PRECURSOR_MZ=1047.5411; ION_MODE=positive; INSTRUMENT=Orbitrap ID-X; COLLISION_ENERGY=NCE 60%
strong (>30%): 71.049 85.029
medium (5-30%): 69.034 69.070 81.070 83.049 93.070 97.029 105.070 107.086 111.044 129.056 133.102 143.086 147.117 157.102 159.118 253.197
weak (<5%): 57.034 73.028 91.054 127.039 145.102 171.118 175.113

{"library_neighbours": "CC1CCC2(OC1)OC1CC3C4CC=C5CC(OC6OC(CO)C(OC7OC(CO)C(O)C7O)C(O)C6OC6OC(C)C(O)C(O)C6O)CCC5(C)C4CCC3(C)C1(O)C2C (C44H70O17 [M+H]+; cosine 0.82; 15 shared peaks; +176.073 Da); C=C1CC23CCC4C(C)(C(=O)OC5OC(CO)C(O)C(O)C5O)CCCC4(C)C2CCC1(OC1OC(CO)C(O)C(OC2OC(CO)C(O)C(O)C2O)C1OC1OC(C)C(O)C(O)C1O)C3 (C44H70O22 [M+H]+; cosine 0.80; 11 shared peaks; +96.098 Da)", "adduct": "[M+H]+", "formula": "C51H82O22", "rdbe": "11", "np_class": "Terpenoids / Steroids / Spirostane steroids", "groups": "alcohol; glycoside; steroid-type tetracycle", "name": "Zingiberen newsaponin", "smiles": "C1(OC2OC(CO)C(O)C(OC3OC(CO)C(O)C(O)C3O)C2O)C(CO)OC(OC2CCC3(C)C(=CCC4C3CCC3(C)C4CC4OC5(CCC(C)CO5)C(C)C43)C2)C(OC2OC(C)C(O)C(O)C2O)C1O", "main_family": "Zygophyllaceae"}
